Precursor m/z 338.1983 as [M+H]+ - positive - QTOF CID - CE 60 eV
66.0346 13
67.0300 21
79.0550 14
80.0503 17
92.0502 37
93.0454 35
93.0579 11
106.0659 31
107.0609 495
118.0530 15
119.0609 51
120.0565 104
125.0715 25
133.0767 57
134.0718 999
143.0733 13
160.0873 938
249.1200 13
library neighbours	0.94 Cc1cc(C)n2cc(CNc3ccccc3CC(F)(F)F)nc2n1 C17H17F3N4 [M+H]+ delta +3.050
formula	C19H23N5O
fragments	160.0873 C9H10N3+, 134.0718 C7H8N3+, 133.0767 C8H9N2+
smiles	c1cc(C(=O)NCC)cc(C)c1NCc1cn2c(C)cc(C)nc2n1
name	4-[({5,7-dimethylimidazo[1,2-a]pyrimidin-2-yl}methyl)amino]-N-ethyl-3-methylbenzamide
